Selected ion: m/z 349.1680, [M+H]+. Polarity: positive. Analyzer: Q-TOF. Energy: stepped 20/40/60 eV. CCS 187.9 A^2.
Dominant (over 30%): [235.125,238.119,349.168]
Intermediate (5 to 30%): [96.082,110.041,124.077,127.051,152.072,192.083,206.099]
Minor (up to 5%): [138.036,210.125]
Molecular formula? C17H21FN4O3
2D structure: O=C(Nc1ccc(F)cc1)C1CCN(CC(=O)N2CCNC2=O)CC1
